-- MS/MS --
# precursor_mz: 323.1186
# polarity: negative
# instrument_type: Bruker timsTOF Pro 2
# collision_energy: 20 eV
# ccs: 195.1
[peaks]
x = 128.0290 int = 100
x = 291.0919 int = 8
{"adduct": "[M-H]-", "formula": "C14H20N4O3S", "fragments": "291.0919 C13H15N4O2S-; 128.0290 C4H6N3S-", "groups": "methoxy, urea, furan", "smiles": "CCc1ccc(C(COC)NC(=O)Nc2nnc(CC)s2)o1"}
